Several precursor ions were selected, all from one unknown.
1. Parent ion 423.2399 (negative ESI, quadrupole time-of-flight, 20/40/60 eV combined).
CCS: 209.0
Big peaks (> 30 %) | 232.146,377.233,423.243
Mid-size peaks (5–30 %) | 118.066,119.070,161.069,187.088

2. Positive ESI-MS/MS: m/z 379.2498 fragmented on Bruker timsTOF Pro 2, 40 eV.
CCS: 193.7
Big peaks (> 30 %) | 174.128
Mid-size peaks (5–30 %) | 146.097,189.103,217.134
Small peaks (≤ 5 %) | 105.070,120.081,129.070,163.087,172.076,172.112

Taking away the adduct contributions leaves 378.2417 from 423.2399 as [M+HCOO]-; 378.2425 from 379.2498 as [M+H]+.
State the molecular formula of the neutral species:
C23H30N4O
Key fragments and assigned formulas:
from the [M+H]+ precursor, 217.134 C13H17N2O+; 189.103 C11H13N2O+; 174.128 C12H16N+; 146.097 C10H12N+; 129.070 C10H9+
Resolved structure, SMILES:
N(CC1NCCc2ccccc21)C(=O)NC(CN1CCCC1)c1ccccc1
